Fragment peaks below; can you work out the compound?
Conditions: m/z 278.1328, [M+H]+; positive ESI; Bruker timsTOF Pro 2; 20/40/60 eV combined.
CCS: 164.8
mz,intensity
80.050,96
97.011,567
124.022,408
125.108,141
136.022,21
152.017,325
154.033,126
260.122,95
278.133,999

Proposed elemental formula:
C14H19N3OS
Putative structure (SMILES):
CC12CNCC1CN(C(=O)c1ncsc1C1CC1)C2
